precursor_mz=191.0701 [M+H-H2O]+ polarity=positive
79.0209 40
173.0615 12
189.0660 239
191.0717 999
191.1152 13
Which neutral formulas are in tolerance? C9H14F2OS (+0.2 ppm), C11H12O4 (-0.8 ppm), C6H13ClN4O2 (+3.3 ppm), C5H13N4O3P (+4.1 ppm)
Best-fit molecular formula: C11H12O4
Which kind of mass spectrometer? Orbitrap ID-X
Energy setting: 20% (normalized)
